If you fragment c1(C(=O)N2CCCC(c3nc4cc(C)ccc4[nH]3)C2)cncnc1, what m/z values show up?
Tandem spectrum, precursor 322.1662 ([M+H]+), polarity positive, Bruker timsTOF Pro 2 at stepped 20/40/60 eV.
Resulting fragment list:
79.0290,"7" "C4H3N2+"
107.0241,"18" "C5H3N2O+"
133.0765,"5" "C8H9N2+"
145.0763,"4" "C9H9N2+"
146.0842,"7" "C9H10N2+"
159.0922,"8" "C10H11N2+"
170.0842,"5" "C11H10N2+"
171.0913,"5" "C11H11N2+"
173.1077,"7" "C11H13N2+"
183.0923,"14" "C12H11N2+"
184.0993,"15" "C12H12N2+"
185.1070,"10" "C12H13N2+"
186.1145,"8" "C12H14N2+"
197.1078,"2" "C13H13N2+"
199.1237,"45" "C13H15N2+"
322.1667,"100" "C18H20N5O+"
CCS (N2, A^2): 178.3
